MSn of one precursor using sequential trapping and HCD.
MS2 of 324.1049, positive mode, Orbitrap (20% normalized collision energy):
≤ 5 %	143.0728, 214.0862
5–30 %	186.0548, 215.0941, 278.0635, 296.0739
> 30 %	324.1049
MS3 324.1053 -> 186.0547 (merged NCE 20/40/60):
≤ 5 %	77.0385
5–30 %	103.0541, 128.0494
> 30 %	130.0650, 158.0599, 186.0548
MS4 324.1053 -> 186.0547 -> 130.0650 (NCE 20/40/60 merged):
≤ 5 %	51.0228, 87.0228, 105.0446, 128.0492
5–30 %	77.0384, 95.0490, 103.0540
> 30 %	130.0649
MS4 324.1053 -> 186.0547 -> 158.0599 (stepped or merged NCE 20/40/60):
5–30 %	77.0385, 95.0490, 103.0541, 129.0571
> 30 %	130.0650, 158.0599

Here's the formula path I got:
C19H18NO2S+ -(C8H10S)-> C11H8NO2+ -(C2O2)-> C9H8N+
C19H18NO2S+ -(C8H10S)-> C11H8NO2+ -(CO)-> C10H8NO+
Q: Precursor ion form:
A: [M+H]+
Q: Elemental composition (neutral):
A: C19H17NO2S
Q: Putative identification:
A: ethyl 2-[(phenylsulfanyl)methyl]-3-quinolinecarboxylate
Q: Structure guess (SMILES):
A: CCOC(=O)c1cc2ccccc2nc1CSc1ccccc1
